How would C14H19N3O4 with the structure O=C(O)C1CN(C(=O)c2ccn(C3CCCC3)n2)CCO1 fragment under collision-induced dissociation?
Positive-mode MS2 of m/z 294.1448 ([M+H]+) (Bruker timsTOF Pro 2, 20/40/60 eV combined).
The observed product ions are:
strong (>30%): 95.024 163.087 294.145
medium (5-30%): 86.060 248.140
CCS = 166.3
